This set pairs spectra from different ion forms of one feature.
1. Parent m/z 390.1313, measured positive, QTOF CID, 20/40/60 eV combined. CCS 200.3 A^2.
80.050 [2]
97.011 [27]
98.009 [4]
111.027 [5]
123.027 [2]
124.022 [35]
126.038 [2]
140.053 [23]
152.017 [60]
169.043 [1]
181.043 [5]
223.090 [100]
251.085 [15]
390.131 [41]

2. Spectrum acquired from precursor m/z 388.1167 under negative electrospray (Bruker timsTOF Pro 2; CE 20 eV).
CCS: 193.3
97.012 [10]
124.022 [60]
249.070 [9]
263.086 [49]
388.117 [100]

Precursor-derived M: 389.1240 from 390.1313 as [M+H]+, 389.1240 from 388.1167 as [M-H]-.
- Which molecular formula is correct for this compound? C19H23N3O2S2
- Assign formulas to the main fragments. from the [M+H]+ precursor, 223.090 C11H15N2OS+, 152.017 C7H6NOS+, 140.053 C7H10NS+, 124.022 C6H6NS+, 97.011 C5H5S+
- What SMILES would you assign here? CCCC(NC(=O)c1scnc1C1CC1)C(=O)N1CCc2sccc2C1
- So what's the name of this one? 4-cyclopropyl-N-(1-oxo-1-{4H,5H,6H,7H-thieno[3,2-c]pyridin-5-yl}pentan-2-yl)-1,3-thiazole-5-carboxamide
